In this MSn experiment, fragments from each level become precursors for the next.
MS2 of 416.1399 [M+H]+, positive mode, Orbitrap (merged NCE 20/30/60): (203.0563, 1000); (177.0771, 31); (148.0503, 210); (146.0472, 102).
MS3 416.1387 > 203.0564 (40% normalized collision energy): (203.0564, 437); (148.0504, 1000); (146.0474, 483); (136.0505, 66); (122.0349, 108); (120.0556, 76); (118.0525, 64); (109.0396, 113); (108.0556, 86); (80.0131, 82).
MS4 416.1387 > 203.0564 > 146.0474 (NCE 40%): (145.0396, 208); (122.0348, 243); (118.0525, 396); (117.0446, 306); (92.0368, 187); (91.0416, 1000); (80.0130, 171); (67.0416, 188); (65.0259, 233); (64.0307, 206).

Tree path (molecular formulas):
C19H22N5O4S+ -(C10H15NO2S)-> C9H7N4O2+ -(CHN2O)-> C8H6N2O+
{"formula": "C19H21N5O4S", "smiles": "n1(-c2ccc(=O)[nH]n2)ncc(C(=O)NC(CC)CS(=O)(=O)c2ccccc2)c1C", "name": "N-[1-(benzenesulfonyl)butan-2-yl]-5-methyl-1-(6-oxo-1,6-dihydropyridazin-3-yl)-1H-pyrazole-4-carboxamide"}
